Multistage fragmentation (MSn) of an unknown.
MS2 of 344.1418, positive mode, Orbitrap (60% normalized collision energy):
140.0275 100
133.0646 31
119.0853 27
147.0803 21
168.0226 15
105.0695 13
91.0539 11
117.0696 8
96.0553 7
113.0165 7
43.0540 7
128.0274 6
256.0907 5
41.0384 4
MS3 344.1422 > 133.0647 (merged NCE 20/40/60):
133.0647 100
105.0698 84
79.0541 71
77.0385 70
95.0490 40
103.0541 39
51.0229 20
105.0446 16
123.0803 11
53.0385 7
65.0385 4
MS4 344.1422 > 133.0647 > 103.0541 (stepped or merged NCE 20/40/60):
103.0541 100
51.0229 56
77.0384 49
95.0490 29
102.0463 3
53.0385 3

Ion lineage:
C18H22N3O2S+ -(C9H13N3OS)-> C9H9O+ -(CH2O)-> C8H7+
What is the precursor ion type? [M+H]+
Formula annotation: C18H21N3O2S
Elucidated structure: Cc1ccc(C(=O)CSc2ccc(NC(=O)C(C)C)nn2)c(C)c1
